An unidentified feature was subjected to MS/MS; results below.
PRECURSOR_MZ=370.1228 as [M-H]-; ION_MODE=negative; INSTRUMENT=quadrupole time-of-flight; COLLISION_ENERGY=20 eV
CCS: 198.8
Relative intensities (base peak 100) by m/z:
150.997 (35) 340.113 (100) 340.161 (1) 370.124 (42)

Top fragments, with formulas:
340.113 C18H18N3O2S-, 150.997 C6H3N2OS-
Can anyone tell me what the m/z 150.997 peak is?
C6H3N2OS-
Neutral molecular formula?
C19H21N3O3S
How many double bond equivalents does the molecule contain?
11
Predicted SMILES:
COc1ccc2c(c1)C1(CC1)CN(C(=O)Nc1nc3c(s1)COCC3)C2
